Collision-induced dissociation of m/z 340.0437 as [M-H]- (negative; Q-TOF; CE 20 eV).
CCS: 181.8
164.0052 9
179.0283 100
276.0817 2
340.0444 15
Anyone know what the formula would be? C13H15N3O4S2. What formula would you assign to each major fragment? 179.0283 C8H7N2OS-; 164.0052 C7H4N2OS-. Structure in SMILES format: COc1ccc2nc(NC(=O)NC3CCS(=O)(=O)C3)sc2c1.
